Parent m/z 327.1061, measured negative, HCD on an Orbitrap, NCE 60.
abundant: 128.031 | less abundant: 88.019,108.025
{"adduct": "[M-H]-", "neutral_mass": "328.1136", "candidate_formulas": "C13H19F3O6 (0.0 ppm), C17H14F2N4O (-0.6 ppm), C20H13FN4 (+2.9 ppm), C16H21FO4S (-3.3 ppm); 33 CHNOPSFCl formulas within 5 ppm", "formula": "C17H14F2N4O", "fragments": "128.031 C6H4F2N-, 108.025 C6H3FN-, 88.019 C6H2N-", "groups": "urea, benzene ring, pyrazole, aryl fluoride", "smiles": "Cn1ncc(NC(=O)Nc2ccc(F)cc2F)c1-c1ccccc1"}
